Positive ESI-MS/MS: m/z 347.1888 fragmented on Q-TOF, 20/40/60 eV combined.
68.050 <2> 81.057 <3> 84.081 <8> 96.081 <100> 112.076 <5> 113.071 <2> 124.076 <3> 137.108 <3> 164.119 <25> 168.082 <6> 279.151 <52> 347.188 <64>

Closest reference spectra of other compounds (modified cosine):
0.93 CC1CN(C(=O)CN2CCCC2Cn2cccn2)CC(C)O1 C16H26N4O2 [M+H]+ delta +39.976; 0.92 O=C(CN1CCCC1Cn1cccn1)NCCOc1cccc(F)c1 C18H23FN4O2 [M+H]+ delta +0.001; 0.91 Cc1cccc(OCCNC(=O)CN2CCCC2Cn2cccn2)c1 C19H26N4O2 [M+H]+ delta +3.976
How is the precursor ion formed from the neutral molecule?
[M+H]+
Which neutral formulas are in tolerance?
C17H30O5S (+0.4 ppm), C18H23FN4O2 (+2.9 ppm), C13H29F2N2O4P (-5.1 ppm), C21H30S2 (+7.6 ppm), C13H26N6O3S (+8.1 ppm); 42 CHNOPSFCl formulas within 10 ppm
State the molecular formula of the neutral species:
C18H23FN4O2
Which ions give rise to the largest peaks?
279.151 C15H20FN2O2+; 168.082 C9H11FNO+; 164.119 C9H14N3+; 112.076 C6H10NO+; 96.081 C6H10N+; 84.081 C5H10N+
Give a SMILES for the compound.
O=C(CN1CCCC1Cn1cccn1)NCCOc1ccc(F)cc1
